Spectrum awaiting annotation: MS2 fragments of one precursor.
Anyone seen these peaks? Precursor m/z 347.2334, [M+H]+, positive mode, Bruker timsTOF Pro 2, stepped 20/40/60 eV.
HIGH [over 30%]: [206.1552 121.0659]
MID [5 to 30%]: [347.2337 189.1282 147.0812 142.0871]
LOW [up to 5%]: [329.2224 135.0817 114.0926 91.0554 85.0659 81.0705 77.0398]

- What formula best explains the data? C20H30N2O3
- SMILES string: COc1ccc(C2CCCCCN2C(=O)CNC(=O)C(C)(C)C)cc1
- What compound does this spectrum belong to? N-{2-[2-(4-methoxyphenyl)azepan-1-yl]-2-oxoethyl}-2,2-dimethylpropanamide
